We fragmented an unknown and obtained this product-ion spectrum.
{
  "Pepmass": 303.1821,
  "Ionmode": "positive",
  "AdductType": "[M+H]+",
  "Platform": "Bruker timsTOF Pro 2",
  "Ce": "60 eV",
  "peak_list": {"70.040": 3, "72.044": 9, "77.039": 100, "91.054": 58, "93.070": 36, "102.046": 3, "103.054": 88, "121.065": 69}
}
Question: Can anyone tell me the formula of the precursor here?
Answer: C16H23N4O2+
Question: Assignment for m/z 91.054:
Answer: C7H7+
Question: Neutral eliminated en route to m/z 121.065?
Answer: C8H14N4O
Question: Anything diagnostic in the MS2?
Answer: 91.054 = benzyl/tropylium; 77.039 = phenyl
Question: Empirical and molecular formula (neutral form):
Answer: C16H22N4O2
Question: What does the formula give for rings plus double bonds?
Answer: 8
Question: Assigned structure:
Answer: CC(C)Oc1cccc(C(C)NC(=O)CCn2cncn2)c1
